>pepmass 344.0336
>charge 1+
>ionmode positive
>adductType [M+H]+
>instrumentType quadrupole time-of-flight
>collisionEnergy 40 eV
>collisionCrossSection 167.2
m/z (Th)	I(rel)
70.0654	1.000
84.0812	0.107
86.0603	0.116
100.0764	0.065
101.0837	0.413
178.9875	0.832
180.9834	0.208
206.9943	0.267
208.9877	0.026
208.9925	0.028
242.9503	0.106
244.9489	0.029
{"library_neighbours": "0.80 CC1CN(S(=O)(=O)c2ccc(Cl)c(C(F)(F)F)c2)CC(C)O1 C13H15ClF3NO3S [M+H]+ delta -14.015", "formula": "C12H13ClF3NO3S", "fragments": "178.9875 C7H3ClF3+, 101.0837 C5H11NO+, 86.0603 C4H8NO+, 84.0812 C5H10N+, 70.0654 C4H8N+", "smiles": "CC1CN(S(=O)(=O)c2ccc(Cl)c(C(F)(F)F)c2)CCO1"}
